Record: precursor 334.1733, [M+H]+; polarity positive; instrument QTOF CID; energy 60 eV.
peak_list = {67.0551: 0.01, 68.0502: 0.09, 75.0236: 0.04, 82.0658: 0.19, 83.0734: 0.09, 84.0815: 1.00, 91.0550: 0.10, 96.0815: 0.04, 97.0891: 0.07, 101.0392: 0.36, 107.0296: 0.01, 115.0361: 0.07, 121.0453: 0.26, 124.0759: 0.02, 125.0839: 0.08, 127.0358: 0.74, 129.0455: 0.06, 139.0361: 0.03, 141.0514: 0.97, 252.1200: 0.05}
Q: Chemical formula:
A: C18H21F2N3O
Q: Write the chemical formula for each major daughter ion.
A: 141.0514 C8H7F2+, 127.0358 C7H5F2+, 125.0839 C7H11NO+, 121.0453 C8H6F+, 84.0815 C5H10N+, 83.0734 C5H9N+, 82.0658 C5H8N+, 68.0502 C4H6N+
Q: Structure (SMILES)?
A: c1ccc(CCC(=O)N2CCCC2Cn2ccnc2C)c(F)c1F
